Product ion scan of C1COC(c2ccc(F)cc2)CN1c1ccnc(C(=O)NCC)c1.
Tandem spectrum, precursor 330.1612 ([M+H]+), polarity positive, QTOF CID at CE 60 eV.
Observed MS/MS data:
TALL:
78.034 [C5H4N+] 105.045 [C6H5N2+] 109.045 [C7H6F+]
MEDIUM:
103.055 [C8H7+] 118.053 [C7H6N2+] 119.061 [C7H7N2+] 123.061 [C8H8F+] 132.056 146.072 159.061 185.064 186.070
Ion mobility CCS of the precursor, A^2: 181.8
